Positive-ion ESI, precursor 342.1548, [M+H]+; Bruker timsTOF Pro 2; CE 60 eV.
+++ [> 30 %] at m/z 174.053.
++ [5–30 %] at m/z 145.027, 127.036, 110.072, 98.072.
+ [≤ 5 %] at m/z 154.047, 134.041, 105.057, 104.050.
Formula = C15H18F3N5O
Smiles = Cc1nnc(CN(C)CC(=O)Nc2cccc(C(F)(F)F)c2)n1C
